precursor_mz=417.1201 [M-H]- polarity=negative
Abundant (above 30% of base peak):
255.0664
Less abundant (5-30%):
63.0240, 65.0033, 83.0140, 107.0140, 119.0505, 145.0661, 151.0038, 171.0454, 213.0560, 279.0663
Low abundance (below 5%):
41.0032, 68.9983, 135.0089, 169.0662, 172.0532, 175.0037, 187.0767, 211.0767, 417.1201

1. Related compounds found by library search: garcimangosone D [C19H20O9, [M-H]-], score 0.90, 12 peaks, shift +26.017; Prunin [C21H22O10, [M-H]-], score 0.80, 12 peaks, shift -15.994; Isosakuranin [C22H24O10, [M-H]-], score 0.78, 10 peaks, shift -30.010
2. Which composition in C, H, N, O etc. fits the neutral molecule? C21H22O9
3. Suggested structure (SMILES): O=C1CC(c2ccccc2)Oc2cc(OC3OC(CO)C(O)C(O)C3O)cc(O)c21
4. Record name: Pinocembrin-7-O-D-glucoside
5. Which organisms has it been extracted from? Viscum articulatum, Viscum coloratum
6. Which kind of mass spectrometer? Orbitrap ID-X, MSn scans merged into one pseudo-MS2
7. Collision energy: merged NCE 20/30/40/60
